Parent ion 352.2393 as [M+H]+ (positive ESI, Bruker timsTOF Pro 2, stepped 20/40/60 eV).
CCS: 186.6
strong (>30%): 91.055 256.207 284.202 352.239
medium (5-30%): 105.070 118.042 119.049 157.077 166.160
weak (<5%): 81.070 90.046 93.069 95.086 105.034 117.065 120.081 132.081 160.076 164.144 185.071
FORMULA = C22H29N3O
NAME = 5-methyl-2-{4-[(1H-pyrazol-1-yl)methyl]benzoyl}-2-azaspiro[5.5]undecane
SMILES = CC1CCN(C(=O)c2ccc(Cn3cccn3)cc2)CC12CCCCC2
